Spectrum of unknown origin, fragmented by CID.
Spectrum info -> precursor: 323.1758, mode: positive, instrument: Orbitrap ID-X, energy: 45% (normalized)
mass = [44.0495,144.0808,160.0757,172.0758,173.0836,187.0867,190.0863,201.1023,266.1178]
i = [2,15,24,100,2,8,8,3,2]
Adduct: [M+H]+. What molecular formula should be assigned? C20H22N2O2. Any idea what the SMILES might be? Cc1ccc2[nH]c(CNCCCOc3ccccc3)cc(=O)c2c1.
